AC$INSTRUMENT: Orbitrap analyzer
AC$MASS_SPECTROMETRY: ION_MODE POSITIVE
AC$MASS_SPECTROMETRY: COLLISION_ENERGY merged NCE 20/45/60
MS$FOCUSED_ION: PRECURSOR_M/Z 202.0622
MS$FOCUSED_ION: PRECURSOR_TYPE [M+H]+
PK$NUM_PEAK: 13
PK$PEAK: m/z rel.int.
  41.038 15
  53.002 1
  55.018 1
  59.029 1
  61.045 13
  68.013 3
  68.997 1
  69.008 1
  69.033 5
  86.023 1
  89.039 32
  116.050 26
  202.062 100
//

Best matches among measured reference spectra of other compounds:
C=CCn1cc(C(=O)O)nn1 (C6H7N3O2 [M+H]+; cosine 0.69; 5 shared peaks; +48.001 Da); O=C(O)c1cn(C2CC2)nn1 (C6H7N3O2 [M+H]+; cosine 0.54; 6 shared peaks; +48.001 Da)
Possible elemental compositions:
C7H8FN3O3 (-0.2 ppm), C4H13Cl2N5 (+0.6 ppm), C8H12NO3P (-2.8 ppm); 5 CHNOPSFCl formulas within 5 ppm
Provide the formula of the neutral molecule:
C7H8FN3O3
Fragment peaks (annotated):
89.039 C4H6FO+; 69.033 C4H5O+; 61.045 C3H6F+; 41.038 C3H5+
Top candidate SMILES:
C1(F)COCC1n1cc(C(=O)O)nn1
